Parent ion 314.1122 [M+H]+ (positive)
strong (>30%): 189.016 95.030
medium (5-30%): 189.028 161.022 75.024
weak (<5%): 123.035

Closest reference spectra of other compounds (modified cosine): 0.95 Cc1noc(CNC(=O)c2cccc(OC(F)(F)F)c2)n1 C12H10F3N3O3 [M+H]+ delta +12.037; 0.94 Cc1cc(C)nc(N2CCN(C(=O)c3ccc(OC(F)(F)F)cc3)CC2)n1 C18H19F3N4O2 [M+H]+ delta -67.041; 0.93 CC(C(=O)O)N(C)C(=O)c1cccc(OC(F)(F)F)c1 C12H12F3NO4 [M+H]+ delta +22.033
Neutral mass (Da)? 313.1038
Neutral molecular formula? C14H14F3N3O2
Which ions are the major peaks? 189.016 C8H4F3O2+, 161.022 C7H4F3O+
Functional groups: amide, benzene ring, imidazole, trifluoromethyl
Which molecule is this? N-[3-(1H-imidazol-1-yl)propyl]-4-(trifluoromethoxy)benzamide
Resolved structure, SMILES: O=C(NCCCn1ccnc1)c1ccc(OC(F)(F)F)cc1
MS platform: Bruker timsTOF Pro 2
Which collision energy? 60 eV
Collision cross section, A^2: 173.7
